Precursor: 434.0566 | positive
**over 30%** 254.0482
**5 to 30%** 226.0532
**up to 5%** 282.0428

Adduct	[M+H]+
Neutral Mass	433.0499
Formula	C19H16ClN3O5S
Name	4-{[3-(2-CHLOROPHENYL)-1,2,4-OXADIAZOL-5-YL]METHYL}-6-(ETHANESULFONYL)-3,4-DIHYDRO-2H-1,4-BENZOXAZIN-3-ONE
Smiles	CCS(=O)(=O)c1ccc2c(c1)N(Cc1nc(-c3ccccc3Cl)no1)C(=O)CO2
Instrument	Orbitrap ID-X
Collision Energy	NCE 20
